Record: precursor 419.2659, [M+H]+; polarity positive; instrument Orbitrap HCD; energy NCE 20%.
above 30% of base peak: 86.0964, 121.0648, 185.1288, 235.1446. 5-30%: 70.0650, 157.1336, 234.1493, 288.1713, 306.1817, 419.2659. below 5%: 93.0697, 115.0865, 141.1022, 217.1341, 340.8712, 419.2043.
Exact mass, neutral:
418.2580
Identify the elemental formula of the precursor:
C22H35N4O4+
For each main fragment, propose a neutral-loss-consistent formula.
235.1446 C13H19N2O2+; 185.1288 C9H17N2O2+; 86.0964 C5H12N+
Q: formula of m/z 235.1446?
C13H19N2O2+
Anyone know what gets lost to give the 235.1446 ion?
C9H16N2O2
Characteristic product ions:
70.0650 = pyrrolinium (proline/pyrrolidine immonium)
Neutral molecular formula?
C22H34N4O4
Q: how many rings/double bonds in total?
8
Superclass/class:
Amino acids, peptides, and analogues
Please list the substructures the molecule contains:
amide; pyrrolidine
Give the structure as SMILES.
CC=CC=CC=CC(=O)N(C)C(C(=O)NC(C)C(=O)N1CCCC1C(N)=O)C(C)C
